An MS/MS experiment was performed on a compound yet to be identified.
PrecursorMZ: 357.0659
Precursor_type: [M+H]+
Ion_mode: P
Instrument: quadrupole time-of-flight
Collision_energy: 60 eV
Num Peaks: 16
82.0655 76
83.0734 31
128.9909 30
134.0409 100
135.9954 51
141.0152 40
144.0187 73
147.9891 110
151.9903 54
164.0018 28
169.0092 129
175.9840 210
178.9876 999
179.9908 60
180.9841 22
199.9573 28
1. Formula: C13H16ClF3N2O2S
2. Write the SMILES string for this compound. C1CC(NC)CCN1S(=O)(=O)c1c(Cl)cccc1C(F)(F)F
3. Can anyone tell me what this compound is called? 1-[2-chloro-6-(trifluoromethyl)benzenesulfonyl]-N-methylpiperidin-4-amine
